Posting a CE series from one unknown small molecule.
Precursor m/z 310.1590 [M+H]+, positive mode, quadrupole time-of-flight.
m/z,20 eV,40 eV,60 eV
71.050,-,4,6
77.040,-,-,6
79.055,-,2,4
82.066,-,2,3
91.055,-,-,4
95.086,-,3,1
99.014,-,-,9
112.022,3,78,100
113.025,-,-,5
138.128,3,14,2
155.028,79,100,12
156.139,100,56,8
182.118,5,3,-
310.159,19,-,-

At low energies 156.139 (C9H18NO+) dominates the spectrum; 112.022 (C5H6NS+) does so at high energies.
Fragments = 156.139 C9H18NO+; 155.028 C6H7N2OS+; 138.128 C9H16N+; 112.022 C5H6NS+
Formula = C15H23N3O2S
Smiles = C1(C2CCN(C(=O)NCCc3nccs3)CC2)CCCO1
